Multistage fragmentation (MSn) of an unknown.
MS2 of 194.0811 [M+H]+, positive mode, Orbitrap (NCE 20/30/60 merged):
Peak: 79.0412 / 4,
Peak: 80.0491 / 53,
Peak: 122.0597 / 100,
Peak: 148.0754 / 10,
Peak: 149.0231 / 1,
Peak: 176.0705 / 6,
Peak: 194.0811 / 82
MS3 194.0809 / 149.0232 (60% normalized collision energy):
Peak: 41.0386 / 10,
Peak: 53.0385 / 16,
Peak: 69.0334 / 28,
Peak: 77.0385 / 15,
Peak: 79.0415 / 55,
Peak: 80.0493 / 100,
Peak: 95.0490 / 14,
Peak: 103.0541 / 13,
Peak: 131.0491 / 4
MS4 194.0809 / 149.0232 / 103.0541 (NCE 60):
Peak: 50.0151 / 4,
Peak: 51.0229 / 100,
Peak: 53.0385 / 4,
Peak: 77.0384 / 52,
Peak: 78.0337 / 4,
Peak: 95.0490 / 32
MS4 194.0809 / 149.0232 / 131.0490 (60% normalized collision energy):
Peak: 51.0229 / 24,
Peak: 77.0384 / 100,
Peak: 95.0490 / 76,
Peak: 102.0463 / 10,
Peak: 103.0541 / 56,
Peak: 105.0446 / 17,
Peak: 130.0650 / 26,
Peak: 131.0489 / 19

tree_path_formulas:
C10H12NO3+, minus C2H7N gives C8H5O3+
1. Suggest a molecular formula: C10H11NO3
2. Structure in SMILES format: O=C(O)C1CC(O)(c2cccnc2)C1
